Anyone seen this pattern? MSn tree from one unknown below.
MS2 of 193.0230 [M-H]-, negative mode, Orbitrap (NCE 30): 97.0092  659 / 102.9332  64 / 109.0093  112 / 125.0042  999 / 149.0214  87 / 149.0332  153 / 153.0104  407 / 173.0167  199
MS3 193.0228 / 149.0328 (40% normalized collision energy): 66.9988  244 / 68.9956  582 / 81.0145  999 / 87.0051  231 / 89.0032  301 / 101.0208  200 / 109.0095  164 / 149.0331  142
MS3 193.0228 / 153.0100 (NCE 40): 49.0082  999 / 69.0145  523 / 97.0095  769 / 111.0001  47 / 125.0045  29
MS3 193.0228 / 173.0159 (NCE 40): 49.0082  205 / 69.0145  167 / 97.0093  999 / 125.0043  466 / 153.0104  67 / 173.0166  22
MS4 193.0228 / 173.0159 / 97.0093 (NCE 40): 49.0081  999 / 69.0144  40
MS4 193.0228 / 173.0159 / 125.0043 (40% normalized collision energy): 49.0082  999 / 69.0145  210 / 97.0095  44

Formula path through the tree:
C6H4F3N2O2-, minus CO2 gives C5H4F3N2-
C6H4F3N2O2-, minus F2H2 gives C6H2FN2O2-
C6H4F3N2O2-, minus FH gives C6H3F2N2O2-, minus FHN2 gives C6H2FO2-
From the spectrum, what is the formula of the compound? C6H5F3N2O2. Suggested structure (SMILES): Cc1[nH]nc(C(F)(F)F)c1C(=O)O. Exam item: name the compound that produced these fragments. 5-methyl-3-(trifluoromethyl)-1H-pyrazole-4-carboxylic acid.
